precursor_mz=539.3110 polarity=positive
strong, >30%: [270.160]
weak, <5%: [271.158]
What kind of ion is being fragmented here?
[2M+H]+
Exact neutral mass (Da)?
269.1528
Proposed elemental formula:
C16H19N3O
Formula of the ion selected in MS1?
C32H39N6O2+
What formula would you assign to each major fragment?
270.160 C16H20N3O+
Give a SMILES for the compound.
Cc1n[nH]c(C)c1CCC(=O)N1CCc2ccccc21
Instrument:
Bruker timsTOF Pro 2
Collision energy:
20 eV
Collision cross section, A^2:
231.3
